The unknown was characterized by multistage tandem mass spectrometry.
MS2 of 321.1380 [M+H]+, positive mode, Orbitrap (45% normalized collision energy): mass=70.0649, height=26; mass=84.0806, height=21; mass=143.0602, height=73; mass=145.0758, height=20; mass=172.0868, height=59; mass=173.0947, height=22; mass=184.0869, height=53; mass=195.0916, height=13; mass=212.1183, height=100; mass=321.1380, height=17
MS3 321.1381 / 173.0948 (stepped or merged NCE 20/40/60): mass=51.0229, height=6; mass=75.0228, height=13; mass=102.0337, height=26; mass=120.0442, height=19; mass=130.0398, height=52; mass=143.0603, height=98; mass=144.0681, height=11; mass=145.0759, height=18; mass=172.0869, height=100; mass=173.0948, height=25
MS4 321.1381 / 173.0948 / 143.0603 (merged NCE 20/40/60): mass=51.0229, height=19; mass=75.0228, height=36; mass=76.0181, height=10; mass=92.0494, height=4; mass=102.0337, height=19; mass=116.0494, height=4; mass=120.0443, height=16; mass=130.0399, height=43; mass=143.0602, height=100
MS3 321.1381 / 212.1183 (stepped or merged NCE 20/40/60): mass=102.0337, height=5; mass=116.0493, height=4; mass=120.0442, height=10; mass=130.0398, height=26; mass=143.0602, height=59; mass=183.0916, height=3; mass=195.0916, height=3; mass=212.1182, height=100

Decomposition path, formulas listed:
C15H21N4O2S+, minus C5H10NO2S gives C10H11N3+, minus CH4N gives C9H7N2+
C15H21N4O2S+, minus C2H7NO2S gives C13H14N3+
Question: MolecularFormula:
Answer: C15H20N4O2S
Question: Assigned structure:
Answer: Cc1nc2ccccc2nc1N1CCC(N(C)S(C)(=O)=O)C1
